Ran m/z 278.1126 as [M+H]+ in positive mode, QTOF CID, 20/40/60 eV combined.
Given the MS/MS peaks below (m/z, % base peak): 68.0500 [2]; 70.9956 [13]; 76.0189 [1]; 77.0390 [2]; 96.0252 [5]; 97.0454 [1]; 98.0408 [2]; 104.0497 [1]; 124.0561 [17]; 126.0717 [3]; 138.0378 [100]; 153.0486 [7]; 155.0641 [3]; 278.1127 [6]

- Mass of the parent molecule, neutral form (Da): 277.1049
- Determine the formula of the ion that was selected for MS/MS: C14H17FN3S+
- Determine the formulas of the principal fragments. 155.0641 C7H11N2S+; 153.0486 C7H9N2S+; 138.0378 C7H8NS+; 124.0561 C7H7FN+; 96.0252 C5H3FN+
- Assign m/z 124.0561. C7H7FN+
- From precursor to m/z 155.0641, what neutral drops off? C7H6FN
- Top-ranked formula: C14H16FN3S
- What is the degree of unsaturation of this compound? 8
- Which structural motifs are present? secondary amine; pyridine; thiazole; aryl fluoride
- Name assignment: [(2-cyclopropyl-1,3-thiazol-4-yl)methyl][(1S)-1-(5-fluoropyridin-3-yl)ethyl]amine
- Proposed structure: CC(NCc1csc(C2CC2)n1)c1cncc(F)c1
